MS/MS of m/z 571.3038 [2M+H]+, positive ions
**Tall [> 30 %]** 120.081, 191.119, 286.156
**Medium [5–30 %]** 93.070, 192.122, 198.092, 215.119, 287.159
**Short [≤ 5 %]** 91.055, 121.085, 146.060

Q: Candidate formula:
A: C16H19N3O2
Q: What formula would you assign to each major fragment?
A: 286.156 C16H20N3O2+; 191.119 C11H15N2O+; 120.081 C8H10N+
Q: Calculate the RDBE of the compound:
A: 9
Q: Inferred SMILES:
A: CCNC(=O)NCc1ccc(Cn2ccccc2=O)cc1
Q: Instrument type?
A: Bruker timsTOF Pro 2
Q: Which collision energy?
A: 20/40/60 eV combined
Q: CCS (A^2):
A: 220.6
